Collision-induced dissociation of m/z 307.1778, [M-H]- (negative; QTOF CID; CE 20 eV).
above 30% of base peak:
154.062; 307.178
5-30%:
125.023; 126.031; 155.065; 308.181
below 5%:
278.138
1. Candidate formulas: C15H24N4O3 (+0.8 ppm), C10H25ClN8O (+3.5 ppm), C14H28O7 (+5.1 ppm), C11H20N10O (+9.5 ppm); 15 CHNOPSFCl formulas within 10 ppm
2. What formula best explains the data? C15H24N4O3
3. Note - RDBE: 6
4. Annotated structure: CCOc1cc(C(=O)NCCC(=O)NC2CCCCC2)n[nH]1
5. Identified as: N-cyclohexyl-3-[(5-ethoxy-1H-pyrazol-3-yl)formamido]propanamide
